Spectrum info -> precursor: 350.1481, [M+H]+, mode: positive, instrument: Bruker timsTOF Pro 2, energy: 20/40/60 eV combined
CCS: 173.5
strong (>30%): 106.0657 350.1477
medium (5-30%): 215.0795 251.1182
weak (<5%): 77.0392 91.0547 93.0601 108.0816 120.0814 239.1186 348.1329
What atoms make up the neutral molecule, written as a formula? C18H18F3N3O
Which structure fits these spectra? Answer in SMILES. O=C(CCc1ccncc1)Nc1cccc2c1CN(CC(F)(F)F)C2
Proposed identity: 3-(pyridin-4-yl)-N-[2-(2,2,2-trifluoroethyl)-2,3-dihydro-1H-isoindol-4-yl]propanamide
